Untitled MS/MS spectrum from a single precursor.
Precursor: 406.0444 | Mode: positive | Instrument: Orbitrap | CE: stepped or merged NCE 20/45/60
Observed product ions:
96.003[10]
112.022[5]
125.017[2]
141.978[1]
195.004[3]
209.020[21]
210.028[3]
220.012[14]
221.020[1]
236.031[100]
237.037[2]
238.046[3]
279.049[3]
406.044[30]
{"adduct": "[M+H]+", "neutral_mass": "405.0372", "formula": "C18H16ClN3O2S2", "class": "Phenol ethers", "groups": "amide; benzene ring; thiazole; aryl chloride", "smiles": "Cc1nc(-c2nc3c(s2)CN(C(=O)COc2ccc(Cl)cc2)CC3)cs1", "name": "GNF-Pf-2618"}
